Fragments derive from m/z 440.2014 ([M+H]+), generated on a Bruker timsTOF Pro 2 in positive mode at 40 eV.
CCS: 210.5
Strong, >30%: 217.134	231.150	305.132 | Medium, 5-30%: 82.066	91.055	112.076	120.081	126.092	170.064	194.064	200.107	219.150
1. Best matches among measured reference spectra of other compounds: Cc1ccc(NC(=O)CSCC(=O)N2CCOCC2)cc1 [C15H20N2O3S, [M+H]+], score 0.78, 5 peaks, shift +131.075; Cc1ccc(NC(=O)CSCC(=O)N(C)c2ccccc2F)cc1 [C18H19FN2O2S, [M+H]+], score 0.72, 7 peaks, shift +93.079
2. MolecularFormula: C24H29N3O3S
3. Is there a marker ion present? 91.055 = benzyl/tropylium
4. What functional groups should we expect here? amide; thioether; benzene ring; piperidine
5. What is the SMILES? Cc1ccc(NC(=O)CSCC(=O)N2CCC(C(=O)NCc3ccccc3)CC2)cc1
